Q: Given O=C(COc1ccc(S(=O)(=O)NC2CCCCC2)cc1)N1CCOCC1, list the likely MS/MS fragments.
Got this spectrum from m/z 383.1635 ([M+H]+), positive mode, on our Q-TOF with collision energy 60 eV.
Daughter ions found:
abundant (> 30 %) at m/z 100.0761.
less abundant (5–30 %) at m/z 72.0446 75.0231 77.0386 86.0602 88.0755 106.0411 107.0492 128.0714 138.9856 156.0120 195.0353.
